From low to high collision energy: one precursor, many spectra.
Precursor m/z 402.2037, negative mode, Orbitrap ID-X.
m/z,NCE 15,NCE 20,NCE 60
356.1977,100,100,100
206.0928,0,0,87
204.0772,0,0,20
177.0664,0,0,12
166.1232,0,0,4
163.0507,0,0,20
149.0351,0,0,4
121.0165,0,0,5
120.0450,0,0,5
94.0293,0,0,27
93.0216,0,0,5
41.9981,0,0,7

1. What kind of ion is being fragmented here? [M+HCOO]-
2. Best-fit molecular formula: C20H27N3O3
3. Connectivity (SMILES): O=C(c1ccc(=O)[nH]c1)N1CCN(C(=O)C2CC2C2CCCCC2)CC1
